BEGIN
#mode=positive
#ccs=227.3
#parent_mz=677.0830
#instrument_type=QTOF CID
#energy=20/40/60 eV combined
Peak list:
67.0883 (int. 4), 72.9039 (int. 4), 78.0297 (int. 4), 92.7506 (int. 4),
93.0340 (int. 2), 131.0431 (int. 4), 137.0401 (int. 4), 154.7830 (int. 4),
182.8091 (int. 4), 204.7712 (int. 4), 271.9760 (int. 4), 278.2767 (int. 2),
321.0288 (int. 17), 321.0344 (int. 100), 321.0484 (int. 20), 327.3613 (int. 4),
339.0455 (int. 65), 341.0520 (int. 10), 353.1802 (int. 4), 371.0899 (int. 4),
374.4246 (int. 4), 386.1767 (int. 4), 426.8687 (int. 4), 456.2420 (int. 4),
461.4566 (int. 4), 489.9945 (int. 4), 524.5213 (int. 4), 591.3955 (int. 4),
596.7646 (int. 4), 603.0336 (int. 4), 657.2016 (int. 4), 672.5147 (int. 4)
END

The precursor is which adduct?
[2M+H]+
Determine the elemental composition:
C14H11FN2O5S
Elucidated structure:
NC(=O)c1ccc(NS(=O)(=O)c2ccc(C(=O)O)cc2)c(F)c1
